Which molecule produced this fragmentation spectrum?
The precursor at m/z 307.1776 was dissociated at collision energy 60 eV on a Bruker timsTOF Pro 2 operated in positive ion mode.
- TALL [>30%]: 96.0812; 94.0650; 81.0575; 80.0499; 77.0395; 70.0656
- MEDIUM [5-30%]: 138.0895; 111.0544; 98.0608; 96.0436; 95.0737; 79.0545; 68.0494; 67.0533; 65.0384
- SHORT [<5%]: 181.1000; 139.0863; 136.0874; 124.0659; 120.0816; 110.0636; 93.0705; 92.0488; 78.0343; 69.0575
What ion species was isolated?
[M+H]+
What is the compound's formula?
C15H22N4O3
Resolved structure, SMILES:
CCC(NC(=O)N1CC(=O)N(C2CC2)C1)c1c(C)noc1C
